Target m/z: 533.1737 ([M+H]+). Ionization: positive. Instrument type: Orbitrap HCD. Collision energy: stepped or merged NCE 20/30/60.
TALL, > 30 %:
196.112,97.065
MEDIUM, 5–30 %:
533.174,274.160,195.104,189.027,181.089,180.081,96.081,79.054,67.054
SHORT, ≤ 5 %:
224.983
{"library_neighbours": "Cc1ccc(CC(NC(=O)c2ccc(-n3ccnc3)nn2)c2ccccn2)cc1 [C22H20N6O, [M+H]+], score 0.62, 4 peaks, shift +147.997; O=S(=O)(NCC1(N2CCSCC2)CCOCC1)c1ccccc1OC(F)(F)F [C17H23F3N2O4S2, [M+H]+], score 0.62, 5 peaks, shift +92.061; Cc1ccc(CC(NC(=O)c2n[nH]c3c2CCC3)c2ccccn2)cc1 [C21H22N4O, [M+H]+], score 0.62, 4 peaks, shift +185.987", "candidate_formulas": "C17H34ClF4N4O4PS (+0.2 ppm), C30H21FN6O3 (+1.0 ppm), C27H27F3N2O4S (+3.9 ppm); 276 CHNOPSFCl formulas within 5 ppm", "formula": "C27H27F3N2O4S", "fragments": "196.112 C14H14N+, 180.081 C13H10N+, 97.065 C6H9O+, 96.081 C6H10N+, 79.054 C6H7+", "groups": "alcohol, aniline nitrogen, sulfonamide, benzene ring, trifluoromethyl", "name": "SMAP-2", "smiles": "O=S(=O)(NC1CCCC(N2c3ccccc3CCc3ccccc32)C1O)c1ccc(OC(F)(F)F)cc1"}
